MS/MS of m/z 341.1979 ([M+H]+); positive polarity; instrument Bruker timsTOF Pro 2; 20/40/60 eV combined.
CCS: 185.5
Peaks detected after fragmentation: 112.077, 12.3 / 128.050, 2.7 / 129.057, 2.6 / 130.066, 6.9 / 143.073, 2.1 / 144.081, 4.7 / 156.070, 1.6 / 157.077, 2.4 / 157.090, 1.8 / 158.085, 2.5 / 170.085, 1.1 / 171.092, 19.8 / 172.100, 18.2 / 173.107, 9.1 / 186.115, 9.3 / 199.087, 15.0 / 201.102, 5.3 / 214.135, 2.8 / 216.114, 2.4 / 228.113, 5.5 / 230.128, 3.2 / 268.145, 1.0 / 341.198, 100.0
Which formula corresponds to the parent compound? C19H24N4O2
Proposed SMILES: CN(C)c1cc(C(=O)N2CC3OCCN(C)C3C2)c2ccccc2n1
